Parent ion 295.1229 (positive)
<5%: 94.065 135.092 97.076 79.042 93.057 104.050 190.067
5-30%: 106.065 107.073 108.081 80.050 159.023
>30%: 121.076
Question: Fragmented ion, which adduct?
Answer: [M+H]+
Question: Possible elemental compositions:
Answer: C13H18N4O2S (+2.0 ppm), C8H13F3N8O (-2.8 ppm), C8H19ClN8S (+4.9 ppm), C12H20ClF5 (-5.9 ppm); 31 CHNOPSFCl formulas within 10 ppm
Question: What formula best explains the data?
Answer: C13H18N4O2S
Question: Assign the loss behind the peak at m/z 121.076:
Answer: C6H10N2O2S
Question: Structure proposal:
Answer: Cc1c(S(=O)(=O)N(C)C(C)c2cccnc2)cnn1C
Question: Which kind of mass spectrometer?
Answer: Bruker timsTOF Pro 2
Question: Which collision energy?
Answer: 40 eV
Question: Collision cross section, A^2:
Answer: 168.4
